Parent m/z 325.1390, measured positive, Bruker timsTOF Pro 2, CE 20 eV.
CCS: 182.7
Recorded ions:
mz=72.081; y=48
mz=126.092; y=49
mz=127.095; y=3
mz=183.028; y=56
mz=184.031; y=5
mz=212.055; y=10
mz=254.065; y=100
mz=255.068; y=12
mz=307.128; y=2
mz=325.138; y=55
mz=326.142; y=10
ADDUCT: [M+H]+
NEUTRAL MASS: 324.1308
PRECURSOR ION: C16H22FN2O2S+
FRAGMENTS: 254.065 C12H13FNO2S+, 212.055 C10H11FNOS+, 183.028 C9H8FOS+, 126.092 C7H12NO+, 72.081 C4H10N+
NEUTRAL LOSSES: C4H9N (pyrrolidine) to 254.065
FORMULA: C16H21FN2O2S
RDBE: 7
GROUPS: amide, thioether, benzene ring, pyrrolidine, aryl fluoride
SMILES: C(=O)(NCCC(=O)N1CCCC1)c1ccc(F)c(CSC)c1
